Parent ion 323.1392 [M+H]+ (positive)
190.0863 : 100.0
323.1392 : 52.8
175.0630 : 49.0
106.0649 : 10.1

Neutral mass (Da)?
322.1317
Which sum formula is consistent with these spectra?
C19H18N2O3
Predicted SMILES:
C(C(=O)Nc1ccccc1)n1c(C)cc(=O)c2cccc(OC)c21
Instrument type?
Orbitrap ID-X
Which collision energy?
NCE 20/30/60 merged
